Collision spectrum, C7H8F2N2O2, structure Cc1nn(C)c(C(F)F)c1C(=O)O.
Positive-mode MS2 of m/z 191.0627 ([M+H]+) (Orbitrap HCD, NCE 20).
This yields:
191.063,100 = C7H9F2N2O2+; 127.066,19 = C6H8FN2+; 147.073,12 = C6H9F2N2+; 97.076,5 = C5H9N2+; 151.050,3 = C7H7N2O2+
